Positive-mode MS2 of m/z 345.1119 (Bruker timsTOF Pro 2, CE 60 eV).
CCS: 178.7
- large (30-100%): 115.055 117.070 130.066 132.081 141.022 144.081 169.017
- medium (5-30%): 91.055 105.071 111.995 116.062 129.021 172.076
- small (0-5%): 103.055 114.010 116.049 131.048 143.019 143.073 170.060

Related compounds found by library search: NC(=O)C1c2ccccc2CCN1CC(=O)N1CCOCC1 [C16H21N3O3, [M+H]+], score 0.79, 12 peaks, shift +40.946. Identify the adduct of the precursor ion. [M+H]+. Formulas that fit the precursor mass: C14H17F5O4 (-0.2 ppm), C17H17ClN4O2 (+1.8 ppm), C9H18ClF5N4O2 (+2.3 ppm), C13H10F2N10 (-3.4 ppm), C13H15F3N6S (+4.4 ppm); 93 CHNOPSFCl formulas within 10 ppm. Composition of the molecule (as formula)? C17H17ClN4O2. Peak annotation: 141.022 C6H6ClN2+, 132.081 C9H10N+, 130.066 C9H8N+, 117.070 C9H9+, 115.055 C9H7+. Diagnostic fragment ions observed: 91.055 = benzyl/tropylium. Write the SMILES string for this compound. c1ccc2c(c1)CC(C(N)=O)N(CC(=O)Nc1ccc(Cl)cn1)C2.
